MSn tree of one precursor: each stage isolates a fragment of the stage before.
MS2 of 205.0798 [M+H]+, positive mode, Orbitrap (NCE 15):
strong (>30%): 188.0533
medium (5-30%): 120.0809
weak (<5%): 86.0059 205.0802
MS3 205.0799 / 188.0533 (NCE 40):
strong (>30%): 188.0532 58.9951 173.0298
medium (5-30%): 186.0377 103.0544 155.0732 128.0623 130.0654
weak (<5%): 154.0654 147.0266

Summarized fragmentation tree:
C11H13N2S+, minus H3N gives C11H10NS+
Q: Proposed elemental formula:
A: C11H12N2S
Q: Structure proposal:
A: NC(Cc1ccccc1)c1nccs1
